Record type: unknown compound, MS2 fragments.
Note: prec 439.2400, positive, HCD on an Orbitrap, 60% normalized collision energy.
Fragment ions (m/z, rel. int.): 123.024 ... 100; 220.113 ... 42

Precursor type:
[M+H]+
Neutral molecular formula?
C26H31FN2O3
Predicted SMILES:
CC1CCN(C(=O)c2ccc(OCC3CCCN(C(=O)c4ccccc4F)C3)cc2)CC1
State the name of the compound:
1-(2-FLUOROBENZOYL)-3-{[4-(4-METHYLPIPERIDINE-1-CARBONYL)PHENOXY]METHYL}PIPERIDINE
